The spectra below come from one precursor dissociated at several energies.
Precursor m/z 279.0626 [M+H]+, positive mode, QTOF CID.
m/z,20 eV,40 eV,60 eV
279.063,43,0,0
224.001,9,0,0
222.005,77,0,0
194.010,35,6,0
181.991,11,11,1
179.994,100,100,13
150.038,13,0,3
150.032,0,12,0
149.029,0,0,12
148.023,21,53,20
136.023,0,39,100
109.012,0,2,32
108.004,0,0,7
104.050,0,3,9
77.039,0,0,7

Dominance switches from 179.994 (C8H6NS2+) to 136.023 (C7H6NS+) across the collision energy range.
1. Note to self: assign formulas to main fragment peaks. 222.005 C10H8NOS2+; 194.010 C9H8NS2+; 179.994 C8H6NS2+; 150.038 C8H8NS+; 149.029 C8H7NS+; 148.023 C8H6NS+; 136.023 C7H6NS+
2. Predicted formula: C13H14N2OS2
3. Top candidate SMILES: C=CCNC(=O)CSCc1nc2ccccc2s1
